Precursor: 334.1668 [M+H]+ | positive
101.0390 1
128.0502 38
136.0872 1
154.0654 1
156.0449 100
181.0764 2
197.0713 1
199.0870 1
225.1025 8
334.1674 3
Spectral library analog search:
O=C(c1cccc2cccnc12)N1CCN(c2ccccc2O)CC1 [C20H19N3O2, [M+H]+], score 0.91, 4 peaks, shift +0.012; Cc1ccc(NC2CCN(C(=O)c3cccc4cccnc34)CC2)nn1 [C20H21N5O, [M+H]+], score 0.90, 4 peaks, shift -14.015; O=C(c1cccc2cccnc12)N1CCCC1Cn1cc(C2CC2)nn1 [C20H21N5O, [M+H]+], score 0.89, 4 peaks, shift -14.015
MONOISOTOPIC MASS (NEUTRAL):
333.1590
Suggest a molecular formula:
C19H19N5O
Which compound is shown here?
7-[4-(2-methylpyrimidin-4-yl)piperazine-1-carbonyl]quinoline
Molecular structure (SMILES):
n1c(N2CCN(C(=O)c3ccc4cccnc4c3)CC2)ccnc1C
Instrument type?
Bruker timsTOF Pro 2
CE:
40 eV
CCS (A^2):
174.5
